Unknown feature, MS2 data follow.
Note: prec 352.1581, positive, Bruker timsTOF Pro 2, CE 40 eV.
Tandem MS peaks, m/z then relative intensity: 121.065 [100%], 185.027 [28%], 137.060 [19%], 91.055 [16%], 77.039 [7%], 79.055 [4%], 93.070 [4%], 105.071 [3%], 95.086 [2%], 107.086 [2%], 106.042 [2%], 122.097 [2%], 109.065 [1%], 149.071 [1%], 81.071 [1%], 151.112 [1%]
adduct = [M+H]+
formula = C18H25NO4S
smiles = COc1ccc(S(=O)(=O)N2CC3(CCOCC3)C2C2CC2)c(C)c1
